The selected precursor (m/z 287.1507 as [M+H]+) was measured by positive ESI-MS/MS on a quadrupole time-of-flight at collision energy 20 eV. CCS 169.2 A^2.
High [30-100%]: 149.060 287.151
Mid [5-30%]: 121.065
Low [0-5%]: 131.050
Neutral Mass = 286.1430
Formula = C15H18N4O2
Precursor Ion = C15H19N4O2+
Fragments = 149.060 C9H9O2+; 121.065 C8H9O+
Smiles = c1ccc(C(=O)NCc2nnc3n2CCC3)c(OCC)c1
Name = 2-ethoxy-N-({5H,6H,7H-pyrrolo[2,1-c][1,2,4]triazol-3-yl}methyl)benzamide
